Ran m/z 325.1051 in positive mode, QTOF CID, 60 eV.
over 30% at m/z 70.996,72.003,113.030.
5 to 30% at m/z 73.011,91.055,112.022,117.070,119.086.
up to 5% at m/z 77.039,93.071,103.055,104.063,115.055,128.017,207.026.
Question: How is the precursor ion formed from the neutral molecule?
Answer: [M+H]+
Question: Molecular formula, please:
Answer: C15H20N2O2S2
Question: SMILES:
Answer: Cc1ccc(C(C)N(C)S(=O)(=O)c2sc(C)nc2C)cc1
